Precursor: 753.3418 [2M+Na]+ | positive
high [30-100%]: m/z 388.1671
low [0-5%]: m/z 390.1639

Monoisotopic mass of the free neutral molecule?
365.1773
Deduce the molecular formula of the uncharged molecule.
C18H27N3O3S
What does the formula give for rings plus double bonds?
7
Instrument:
Bruker timsTOF Pro 2
CE:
stepped 20/40/60 eV
Collision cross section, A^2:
265.3
